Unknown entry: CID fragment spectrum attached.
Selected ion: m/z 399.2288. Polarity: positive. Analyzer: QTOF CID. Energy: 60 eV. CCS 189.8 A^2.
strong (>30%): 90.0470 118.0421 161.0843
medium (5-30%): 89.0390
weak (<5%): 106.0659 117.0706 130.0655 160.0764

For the [M+H]+ case the neutral comes to 399.2288 - 1.0073 = 398.2215 Da.
Accurate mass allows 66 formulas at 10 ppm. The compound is C23H30N2O4 (+2.4 ppm, 10 rings plus double bonds).
Formulas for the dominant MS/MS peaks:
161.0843 C10H11NO+, loss of C13H20NO3
118.0421 C8H6O+, loss of C15H25N2O3
106.0659 C7H8N+, loss of C16H23NO4
90.0470 C7H6+, loss of C16H25N2O4
89.0390 C7H5+, loss of C16H26N2O4
Interpreted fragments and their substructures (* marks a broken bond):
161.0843 *CCNC(=O)c1ccc(C*)cc1
118.0421 *Cc1ccc(C(*)=O)cc1
90.0470 *Cc1ccc(*)cc1
89.0390 *Cc1ccc(*)cc1
Identified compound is 4-[(2,6-dimethylmorpholin-4-yl)methyl]-N-[2-(4-methoxyphenoxy)ethyl]benzamide; C23H30N2O4; COc1ccc(OCCNC(=O)c2ccc(CN3CC(C)OC(C)C3)cc2)cc1
